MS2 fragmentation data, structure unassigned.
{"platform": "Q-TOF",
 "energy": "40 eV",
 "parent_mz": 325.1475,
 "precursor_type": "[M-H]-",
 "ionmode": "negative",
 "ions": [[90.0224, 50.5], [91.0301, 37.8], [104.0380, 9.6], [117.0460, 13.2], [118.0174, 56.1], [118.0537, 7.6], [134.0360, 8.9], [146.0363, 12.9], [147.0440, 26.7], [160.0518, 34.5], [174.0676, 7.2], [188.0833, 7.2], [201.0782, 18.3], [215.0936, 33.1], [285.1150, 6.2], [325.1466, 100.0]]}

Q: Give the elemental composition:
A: C18H19FN4O
Q: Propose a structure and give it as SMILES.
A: CC1CN(Cc2ccc(F)cc2)CCN1C(=O)c1cc(C#N)c[nH]1
